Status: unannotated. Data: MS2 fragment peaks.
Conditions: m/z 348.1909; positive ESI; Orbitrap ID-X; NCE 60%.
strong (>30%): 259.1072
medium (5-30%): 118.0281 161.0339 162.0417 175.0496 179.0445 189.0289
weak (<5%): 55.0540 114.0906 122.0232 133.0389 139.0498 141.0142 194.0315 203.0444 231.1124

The [M+H]+ assignment implies a neutral mass of 348.1909 - 1.0073 = 347.1836 Da.
17 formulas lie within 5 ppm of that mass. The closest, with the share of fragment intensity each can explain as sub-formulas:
C13H26ClN7O2 -0.1 ppm, 73%
C16H27F2N3OS -1.9 ppm, 73%
C18H25N3O4 -2.5 ppm, 99%
C11H25N9O2S -4.5 ppm, 71%
Looks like C18H25N3O4 is the answer: fragments fit, -2.5 ppm, RDBE 8.
Main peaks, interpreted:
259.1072 C14H15N2O3+, loss of C4H11NO
189.0289 C9H5N2O3+, loss of C9H21NO
175.0496 C9H7N2O2+, loss of C9H19NO2
162.0417 C8H6N2O2+, loss of C10H20NO2
161.0339 C8H5N2O2+, loss of C10H21NO2
Substructures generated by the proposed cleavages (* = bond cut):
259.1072 *C(=O)c1ccc2c(=O)n(CCCCC)c(=O)[nH]c2c1
189.0289 *C(=O)c1ccc2c(=O)n(*)c(=O)[nH]c2c1
175.0496 *Cn1c(=O)[nH]c2cc(*)ccc2c1=O
162.0417 *c1ccc2c(=O)n(*)c(=O)[nH]c2c1
Answer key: N-(3-methoxypropyl)-2,4-dioxo-3-pentyl-1,2,3,4-tetrahydroquinazoline-7-carboxamide (C18H25N3O4); SMILES CCCCCn1c(=O)[nH]c2cc(C(=O)NCCCOC)ccc2c1=O
